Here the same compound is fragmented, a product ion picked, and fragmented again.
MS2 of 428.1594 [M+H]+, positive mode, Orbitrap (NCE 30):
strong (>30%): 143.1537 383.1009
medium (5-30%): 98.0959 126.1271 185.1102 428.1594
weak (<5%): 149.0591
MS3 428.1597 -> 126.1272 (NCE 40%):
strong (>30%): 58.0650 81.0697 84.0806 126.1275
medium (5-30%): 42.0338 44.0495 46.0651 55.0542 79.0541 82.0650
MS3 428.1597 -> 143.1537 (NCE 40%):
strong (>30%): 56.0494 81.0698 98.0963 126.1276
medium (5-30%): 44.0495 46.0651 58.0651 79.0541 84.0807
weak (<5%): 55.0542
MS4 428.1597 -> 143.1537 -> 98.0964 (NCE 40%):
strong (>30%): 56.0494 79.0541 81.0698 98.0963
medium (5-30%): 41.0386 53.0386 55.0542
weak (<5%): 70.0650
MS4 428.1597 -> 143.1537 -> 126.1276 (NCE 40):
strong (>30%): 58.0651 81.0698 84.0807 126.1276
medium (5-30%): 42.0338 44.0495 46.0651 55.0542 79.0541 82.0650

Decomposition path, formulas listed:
C18H24F6N3S+ -(C10H8F6N2S)-> C8H16N+
C18H24F6N3S+ -(C10H5F6NS)-> C8H19N2+ -(C2H7N)-> C6H12N+
C18H24F6N3S+ -(C10H5F6NS)-> C8H19N2+ -(H3N)-> C8H16N+
- What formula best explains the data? C18H23F6N3S
- Identify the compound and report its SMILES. CN(C)C1CCCCC1NC(=S)NCc1cc(C(F)(F)F)cc(C(F)(F)F)c1
- What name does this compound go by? 1-(3,5-Bis(trifluoromethyl)benzyl)-3-((1S,2S)-2-(dimethylamino)cyclohexyl)thiourea
